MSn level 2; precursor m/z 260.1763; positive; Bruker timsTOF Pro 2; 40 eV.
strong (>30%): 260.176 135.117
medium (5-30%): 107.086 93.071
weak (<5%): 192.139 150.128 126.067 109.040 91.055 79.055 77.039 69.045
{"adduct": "[M+H]+", "formula": "C15H21N3O", "smiles": "O=C(Cn1ccnc1)NC12CC3CC(CC(C3)C1)C2"}
